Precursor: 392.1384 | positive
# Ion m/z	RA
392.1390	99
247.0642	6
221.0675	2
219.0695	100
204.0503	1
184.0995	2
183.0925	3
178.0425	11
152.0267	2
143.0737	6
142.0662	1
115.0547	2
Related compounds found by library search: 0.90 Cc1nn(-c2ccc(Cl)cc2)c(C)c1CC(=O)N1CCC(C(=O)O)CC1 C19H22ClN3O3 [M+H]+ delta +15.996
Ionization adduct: [M+H]+
What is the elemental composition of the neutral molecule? C19H22ClN3O4
How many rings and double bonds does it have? 10
Molecular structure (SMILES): c1cc(-n2nc(C)c(CC(=O)N3CCOC(CC(=O)O)C3)c2C)ccc1Cl
Which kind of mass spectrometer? Bruker timsTOF Pro 2
Collision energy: stepped 20/40/60 eV
Collision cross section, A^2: 196.8
